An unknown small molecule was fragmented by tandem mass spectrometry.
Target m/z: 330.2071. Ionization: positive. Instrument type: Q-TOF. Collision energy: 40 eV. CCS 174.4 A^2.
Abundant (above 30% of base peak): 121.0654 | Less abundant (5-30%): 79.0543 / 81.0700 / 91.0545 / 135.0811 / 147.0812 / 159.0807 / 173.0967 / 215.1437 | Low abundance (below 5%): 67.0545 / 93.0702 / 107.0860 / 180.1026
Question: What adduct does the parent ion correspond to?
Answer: [M+H]+
Question: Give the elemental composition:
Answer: C20H27NO3
Question: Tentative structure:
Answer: c1(OC)cccc(CC2(C(=O)N3CCOCC3)CC3CCC2C3)c1
